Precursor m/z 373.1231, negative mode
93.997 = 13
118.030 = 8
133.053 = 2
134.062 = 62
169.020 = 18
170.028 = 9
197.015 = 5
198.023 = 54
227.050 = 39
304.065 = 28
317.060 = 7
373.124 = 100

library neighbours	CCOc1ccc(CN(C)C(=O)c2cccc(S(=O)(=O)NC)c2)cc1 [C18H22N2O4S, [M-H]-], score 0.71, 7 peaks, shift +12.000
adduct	[M-H]-
candidate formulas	C19H22N2O4S (+0.9 ppm), C19H20ClFN4O (-1.6 ppm), C20H23O5P (+5.5 ppm), C11H21ClF2N6O4 (+6.1 ppm), C15H23F4O4P (+9.0 ppm); 115 CHNOPSFCl formulas within 10 ppm
formula	C19H22N2O4S
precursor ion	C19H21N2O4S-
rdbe	10
groups	amide; sulfonamide; benzene ring
smiles	C=CCOc1ccc(CN(C)C(=O)c2cccc(S(=O)(=O)NC)c2)cc1
instrument	Bruker timsTOF Pro 2
collision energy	20/40/60 eV combined
ccs	188.3
